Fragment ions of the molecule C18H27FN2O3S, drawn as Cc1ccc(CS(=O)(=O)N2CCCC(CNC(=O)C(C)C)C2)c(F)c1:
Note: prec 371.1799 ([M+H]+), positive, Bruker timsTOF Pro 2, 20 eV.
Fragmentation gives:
Dominant (over 30%): 307.219, 123.061 [C8H8F+]. Intermediate (5 to 30%): 213.106, 185.166 [C10H21N2O+]. Minor (up to 5%): 231.117, 96.082 [C6H10N+], 183.150 [C10H19N2O+].
